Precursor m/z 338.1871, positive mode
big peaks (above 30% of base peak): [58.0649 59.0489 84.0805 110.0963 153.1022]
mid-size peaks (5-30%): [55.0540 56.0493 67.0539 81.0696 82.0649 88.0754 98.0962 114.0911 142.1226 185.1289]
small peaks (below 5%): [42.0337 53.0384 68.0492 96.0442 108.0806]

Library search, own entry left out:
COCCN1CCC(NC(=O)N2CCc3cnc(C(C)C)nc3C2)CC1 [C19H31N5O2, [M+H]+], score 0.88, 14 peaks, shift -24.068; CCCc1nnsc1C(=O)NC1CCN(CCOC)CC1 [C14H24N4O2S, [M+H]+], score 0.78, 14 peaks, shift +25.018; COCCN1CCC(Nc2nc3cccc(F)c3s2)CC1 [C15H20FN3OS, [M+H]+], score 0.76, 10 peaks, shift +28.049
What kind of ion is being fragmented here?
[M+H]+
Formulas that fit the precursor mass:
C17H24FN3O3 (-1.0 ppm), C20H23N3O2 (+2.4 ppm), C15H24ClN7 (+4.9 ppm); 16 CHNOPSFCl formulas within 5 ppm
From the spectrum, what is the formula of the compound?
C17H24FN3O3
Which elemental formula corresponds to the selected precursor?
C17H25FN3O3+
Main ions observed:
153.1022 C8H13N2O+; 110.0963 C7H12N+; 84.0805 C5H10N+; 59.0489 C3H7O+; 58.0649 C3H8N+
Please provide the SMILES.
COCCN1CCC(NC(=O)C(=O)Nc2ccc(C)cc2F)CC1
Instrument:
Orbitrap ID-X
Energy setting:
NCE 60%
